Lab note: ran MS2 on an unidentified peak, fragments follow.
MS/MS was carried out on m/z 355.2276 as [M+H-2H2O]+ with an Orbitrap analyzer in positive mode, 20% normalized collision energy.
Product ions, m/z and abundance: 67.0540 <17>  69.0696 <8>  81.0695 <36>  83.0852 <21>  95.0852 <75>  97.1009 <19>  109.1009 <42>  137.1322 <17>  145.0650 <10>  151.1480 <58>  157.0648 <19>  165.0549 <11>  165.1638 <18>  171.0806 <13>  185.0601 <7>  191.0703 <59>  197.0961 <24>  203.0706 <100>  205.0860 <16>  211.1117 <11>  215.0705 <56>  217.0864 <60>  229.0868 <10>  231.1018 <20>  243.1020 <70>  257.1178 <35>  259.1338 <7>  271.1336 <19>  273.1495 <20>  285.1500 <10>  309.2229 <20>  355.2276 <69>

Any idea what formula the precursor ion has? C23H31O3+
Fragment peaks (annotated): 243.1020 C15H15O3+, 203.0706 C12H11O3+, 95.0852 C7H11+
What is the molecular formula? C23H34O5
Into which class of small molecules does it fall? Benzene and substituted derivatives / Phenoxyacetic acid derivatives
Moieties: carboxylic acid; alcohol; benzene ring
Report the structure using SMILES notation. CCCCCC(O)CCC1C(O)CC2Cc3c(cccc3OCC(=O)O)CC21
Assigned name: Treprostinil
